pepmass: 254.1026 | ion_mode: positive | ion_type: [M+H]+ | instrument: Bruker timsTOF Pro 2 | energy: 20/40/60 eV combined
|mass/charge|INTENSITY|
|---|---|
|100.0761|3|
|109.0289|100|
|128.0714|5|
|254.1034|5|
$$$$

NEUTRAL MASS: 253.0950
CANDIDATE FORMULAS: C12H15NO5 (+1.2 ppm), C10H17F2NO2S (+2.0 ppm), C13H16FNOS (+6.6 ppm); 10 CHNOPSFCl formulas within 10 ppm
FORMULA: C12H15NO5
PRECURSOR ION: C12H16NO5+
FRAGMENTS: 128.0714 C6H10NO2+, 109.0289 C6H5O2+
SMILES: Cc1occc1C(=O)N1CCCC(O)(C(=O)O)C1
